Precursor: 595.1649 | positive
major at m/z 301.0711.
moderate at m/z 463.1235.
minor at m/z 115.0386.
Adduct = [M+H]+
Neutral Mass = 594.1585
Candidate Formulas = C23H33F6N2O3PS2 (+0.3 ppm), C27H30O15 (-1.4 ppm), C21H35ClO17 (+2.3 ppm), C15H33Cl2F4N10O2PS (+2.8 ppm); 453 CHNOPSFCl formulas within 5 ppm
Formula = C27H30O15
Precursor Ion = C27H31O15+
Fragments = 463.1235 C22H23O11+; 301.0711 C16H13O6+
Rdbe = 13
Class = Phenylpropanoids and polyketides / Isoflavonoids
Np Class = Shikimates and Phenylpropanoids > Isoflavonoids > Isoflavones
Smiles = COc1c(OC2OC(COC3OCC(O)C(O)C3O)C(O)C(O)C2O)cc2occ(-c3ccc(O)cc3)c(=O)c2c1O
Name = Tectorigenin 7-O-xylosylglucoside
Reported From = Pueraria montana
Instrument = Orbitrap ID-X
Collision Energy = NCE 15%
